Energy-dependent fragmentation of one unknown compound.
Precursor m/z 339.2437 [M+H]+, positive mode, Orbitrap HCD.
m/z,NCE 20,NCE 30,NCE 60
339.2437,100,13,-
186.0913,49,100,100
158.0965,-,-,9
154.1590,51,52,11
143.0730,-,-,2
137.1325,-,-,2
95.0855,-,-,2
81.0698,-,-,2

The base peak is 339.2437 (C22H31N2O+) when the collision energy is low and 186.0913 (C12H12NO+) when it is high.
fragments	186.0913 C12H12NO+, 154.1590 C10H20N+
formula	C22H30N2O
class	Organoheterocyclic compounds > Quinolines and derivatives
smiles	c12cccc(C)c1[nH]c(C)c(CN1CC3(C)CC1CC(C)(C)C3)c2=O
